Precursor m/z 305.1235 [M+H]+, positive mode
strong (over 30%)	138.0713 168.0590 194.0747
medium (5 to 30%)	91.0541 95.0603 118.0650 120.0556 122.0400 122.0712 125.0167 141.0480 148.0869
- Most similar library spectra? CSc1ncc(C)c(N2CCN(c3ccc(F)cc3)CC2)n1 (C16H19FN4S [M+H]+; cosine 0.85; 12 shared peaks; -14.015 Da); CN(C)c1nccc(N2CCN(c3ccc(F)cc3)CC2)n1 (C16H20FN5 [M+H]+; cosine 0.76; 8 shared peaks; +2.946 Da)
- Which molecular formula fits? C15H17FN4S
- Annotation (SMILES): CSc1nccc(N2CCN(c3ccccc3F)CC2)n1
- Name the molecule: 4-[4-(2-fluorophenyl)piperazin-1-yl]-2-(methylsulfanyl)pyrimidine
- Which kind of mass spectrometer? Orbitrap ID-X
- Which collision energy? NCE 60%
